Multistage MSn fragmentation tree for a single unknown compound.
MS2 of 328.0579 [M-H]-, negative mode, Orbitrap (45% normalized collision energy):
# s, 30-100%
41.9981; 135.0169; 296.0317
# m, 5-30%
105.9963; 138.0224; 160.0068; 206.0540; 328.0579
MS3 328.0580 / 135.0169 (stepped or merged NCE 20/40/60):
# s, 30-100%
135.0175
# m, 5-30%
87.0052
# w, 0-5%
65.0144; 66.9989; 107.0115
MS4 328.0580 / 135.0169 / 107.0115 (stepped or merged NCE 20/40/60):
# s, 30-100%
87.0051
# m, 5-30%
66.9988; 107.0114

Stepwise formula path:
C10H13F3N3O4S-, minus C6H11NO4S gives C4H2F3N2-, minus N2 gives C4H2F3-
Molecular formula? C10H14F3N3O4S. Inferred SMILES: COCCS(=O)(=O)NC(=O)C(C)n1ccc(C(F)(F)F)n1.
